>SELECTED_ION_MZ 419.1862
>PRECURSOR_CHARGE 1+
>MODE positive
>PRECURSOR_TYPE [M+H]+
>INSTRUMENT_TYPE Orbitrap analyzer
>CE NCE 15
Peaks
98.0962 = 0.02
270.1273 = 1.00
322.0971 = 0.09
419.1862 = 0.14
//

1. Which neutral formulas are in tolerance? C18H34Cl2F2N2S (+0.3 ppm), C19H26N6O3S (+0.5 ppm), C22H22F4N4 (+2.1 ppm), C13H29Cl2FN8O2 (+3.5 ppm); 70 CHNOPSFCl formulas within 5 ppm
2. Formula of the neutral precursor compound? C19H26N6O3S
3. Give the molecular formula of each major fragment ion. 270.1273 C12H20N3O2S+
4. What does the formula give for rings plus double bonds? 10
5. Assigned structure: CCn1cc(S(=O)(=O)N2CCC(COc3ccc4nc(C)cn4n3)CC2)nc1C
